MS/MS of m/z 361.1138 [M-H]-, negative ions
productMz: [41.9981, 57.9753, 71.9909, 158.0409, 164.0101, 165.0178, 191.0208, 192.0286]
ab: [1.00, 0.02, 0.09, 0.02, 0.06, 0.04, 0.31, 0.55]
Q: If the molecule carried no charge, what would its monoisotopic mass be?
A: 362.1213
Q: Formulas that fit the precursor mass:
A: C17H19FN4O2S (-0.5 ppm), C21H24Cl2O (+1.8 ppm), C10H16F2N10OS (+3.7 ppm), C14H26ClF2O4P (-4.0 ppm); 51 CHNOPSFCl formulas within 5 ppm
Q: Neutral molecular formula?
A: C17H19FN4O2S
Q: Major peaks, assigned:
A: 192.0286 C10H7FNS-; 191.0208 C10H6FNS-; 41.9981 CNO-
Q: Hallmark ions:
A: 41.9981 = cyanate
Q: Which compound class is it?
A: Organoheterocyclic compounds > Thiophenes > Thiophene carboxylic acids and derivatives
Q: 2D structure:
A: NC(=O)Nc1cc(-c2cccc(F)c2)sc1C(=O)NC1CCCNC1
Q: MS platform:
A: Orbitrap ID-X
Q: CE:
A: 60% (normalized)
